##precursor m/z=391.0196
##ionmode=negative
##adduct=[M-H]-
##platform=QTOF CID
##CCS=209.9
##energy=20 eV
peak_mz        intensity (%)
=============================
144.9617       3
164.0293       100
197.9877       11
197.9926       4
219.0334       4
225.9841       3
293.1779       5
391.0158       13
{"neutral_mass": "392.0265", "candidate_formulas": "C17H14Cl2N4OS (+0.9 ppm), C10H7F3N8O4S (+1.5 ppm), C20H7ClF2N4O (-2.0 ppm), C12H18Cl2O10 (-2.1 ppm), C10H18ClF4O5PS (+8.0 ppm); 243 CHNOPSFCl formulas within 10 ppm", "formula": "C17H14Cl2N4OS", "smiles": "Cn1cc(-c2ncc(C(=O)NC3CC3c3cccc(Cl)c3Cl)s2)cn1", "name": "N-[2-(2,3-dichlorophenyl)cyclopropyl]-2-(1-methyl-1H-pyrazol-4-yl)-1,3-thiazole-5-carboxamide"}
